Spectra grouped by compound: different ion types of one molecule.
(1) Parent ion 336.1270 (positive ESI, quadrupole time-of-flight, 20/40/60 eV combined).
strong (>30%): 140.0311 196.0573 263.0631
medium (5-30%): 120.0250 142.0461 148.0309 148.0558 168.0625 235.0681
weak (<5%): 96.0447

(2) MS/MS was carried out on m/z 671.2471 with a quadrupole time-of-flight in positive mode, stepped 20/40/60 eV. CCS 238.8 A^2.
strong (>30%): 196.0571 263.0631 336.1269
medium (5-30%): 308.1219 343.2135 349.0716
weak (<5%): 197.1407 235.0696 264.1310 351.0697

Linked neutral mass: 335.1197 from 336.1270 as [M+H]+, 335.1199 from 671.2471 as [2M+H]+
Formula	C15H15F2N5O2
Fragments	from the [2M+H]+ precursor, 336.1269 C15H16F2N5O2+; 196.0571 C10H8F2NO+
Smiles	CN(C)C(=O)c1cn(C2CCN(c3c(F)cccc3F)C2=O)nn1
